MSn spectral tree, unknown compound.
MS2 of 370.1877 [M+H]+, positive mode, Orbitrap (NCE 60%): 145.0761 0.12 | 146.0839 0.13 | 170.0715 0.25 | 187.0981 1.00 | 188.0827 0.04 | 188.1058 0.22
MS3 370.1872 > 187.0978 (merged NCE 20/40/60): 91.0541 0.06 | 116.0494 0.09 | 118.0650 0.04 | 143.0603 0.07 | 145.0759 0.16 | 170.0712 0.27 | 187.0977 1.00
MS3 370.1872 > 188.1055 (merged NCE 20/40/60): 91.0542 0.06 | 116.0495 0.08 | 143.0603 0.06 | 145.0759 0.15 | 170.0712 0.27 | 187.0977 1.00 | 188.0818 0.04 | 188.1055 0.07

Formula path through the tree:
C19H24N5O3+ -(C9H13NO3)-> C10H11N4+
C19H24N5O3+ -(C9H12NO3)-> C10H12N4+
Q: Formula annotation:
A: C19H23N5O3
Q: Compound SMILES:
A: COc1cc(NCc2ccc3nc(N)nc(N)c3c2C)cc(OC)c1OC
Q: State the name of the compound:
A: trimetrexate
